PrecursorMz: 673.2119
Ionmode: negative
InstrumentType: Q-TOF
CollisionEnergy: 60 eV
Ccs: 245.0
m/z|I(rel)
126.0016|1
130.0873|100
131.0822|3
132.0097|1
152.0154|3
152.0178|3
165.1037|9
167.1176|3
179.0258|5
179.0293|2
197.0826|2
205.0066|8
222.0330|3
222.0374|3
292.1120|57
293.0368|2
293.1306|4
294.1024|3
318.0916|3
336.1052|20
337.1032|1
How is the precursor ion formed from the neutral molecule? [2M-H]-. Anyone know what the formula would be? C15H19N3O4S. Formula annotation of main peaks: 130.0873 C6H12NO2-. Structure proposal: CC(C)(C)C(NC(=O)CCc1nnc(-c2ccsc2)o1)C(=O)O.
